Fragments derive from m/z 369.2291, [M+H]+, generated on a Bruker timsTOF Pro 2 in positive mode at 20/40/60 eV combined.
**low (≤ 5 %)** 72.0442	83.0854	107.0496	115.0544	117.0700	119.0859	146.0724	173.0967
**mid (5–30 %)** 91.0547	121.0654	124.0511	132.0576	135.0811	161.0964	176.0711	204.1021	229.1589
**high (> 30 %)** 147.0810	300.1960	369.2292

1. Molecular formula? C21H28N4O2
2. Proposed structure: COc1ccc2c(c1)CN(C(=O)CCn1cncn1)C(C1CCCCC1)C2
3. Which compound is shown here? 1-(3-cyclohexyl-7-methoxy-1,2,3,4-tetrahydroisoquinolin-2-yl)-3-(1H-1,2,4-triazol-1-yl)propan-1-one
